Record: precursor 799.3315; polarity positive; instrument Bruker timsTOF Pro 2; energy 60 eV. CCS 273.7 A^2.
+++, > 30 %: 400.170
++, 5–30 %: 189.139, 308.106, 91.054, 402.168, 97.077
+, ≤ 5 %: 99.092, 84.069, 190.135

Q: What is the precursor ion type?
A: [2M+H]+
Q: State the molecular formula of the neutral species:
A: C21H25N3O3S
Q: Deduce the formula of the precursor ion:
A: C42H51N6O6S2+
Q: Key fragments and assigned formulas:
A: 308.106 C14H18N3O3S+; 189.139 C12H17N2+; 97.077 C5H9N2+; 91.054 C7H7+
Q: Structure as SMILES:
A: O=C(CN1CCN(Cc2ccccc2)CC1)Nc1ccc2c(c1)S(=O)(=O)CC2
